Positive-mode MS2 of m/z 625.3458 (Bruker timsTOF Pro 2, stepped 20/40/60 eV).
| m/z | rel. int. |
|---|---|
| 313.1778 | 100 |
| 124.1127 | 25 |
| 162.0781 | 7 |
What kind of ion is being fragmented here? [2M+H]+. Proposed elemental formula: C16H20N6O. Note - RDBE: 10. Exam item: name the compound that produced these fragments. N-[1-(pyrimidin-2-yl)-1H-pyrazol-4-yl]-octahydro-1H-indole-2-carboxamide. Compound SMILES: O=C(Nc1cnn(-c2ncccn2)c1)C1CC2CCCCC2N1.
